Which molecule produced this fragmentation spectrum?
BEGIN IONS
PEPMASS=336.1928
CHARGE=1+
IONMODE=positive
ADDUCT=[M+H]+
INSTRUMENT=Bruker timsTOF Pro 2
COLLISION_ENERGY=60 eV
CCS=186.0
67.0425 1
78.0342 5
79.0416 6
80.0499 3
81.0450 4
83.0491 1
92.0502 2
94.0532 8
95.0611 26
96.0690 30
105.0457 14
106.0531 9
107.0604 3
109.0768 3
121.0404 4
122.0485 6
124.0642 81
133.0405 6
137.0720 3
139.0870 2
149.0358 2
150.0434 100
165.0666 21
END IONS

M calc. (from [M+H]+): 336.1928 - 1.0073 = 335.1855 Da
There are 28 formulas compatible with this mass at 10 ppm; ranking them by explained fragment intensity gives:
C17H25N3O4 +3.0 ppm, 97%
C10H22FN9O3 +7.6 ppm, 85%
C12H23F2N7O2 -7.8 ppm, 85%
C13H27FN5O2P -9.3 ppm, 85%
The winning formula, C17H25N3O4, shows a +3.0 ppm deviation and RDBE 7.
Assign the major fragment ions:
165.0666 C8H9N2O2+, loss of C9H17NO2
150.0434 C7H6N2O2+, loss of C10H20NO2
124.0642 C6H8N2O+, loss of C11H18NO3
122.0485 C6H6N2O+, loss of C11H20NO3
106.0531 C6H6N2+, loss of C11H20NO4
105.0457 C6H5N2+, loss of C11H21NO4
96.0690 C5H8N2+, loss of C12H18NO4
95.0611 C5H7N2+, loss of C12H19NO4
94.0532 C5H6N2+, loss of C12H20NO4
Substructures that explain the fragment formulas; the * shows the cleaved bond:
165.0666 *C(=O)Nc1cc(C)cnc1OC
106.0531 *Nc1cc(C)cnc1*
105.0457 *Nc1cc(C)cnc1*
Hence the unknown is COc1ncc(C)cc1NC(=O)NC(C)C1CC(C(=O)O)C1(C)C, corresponding to C17H25N3O4.
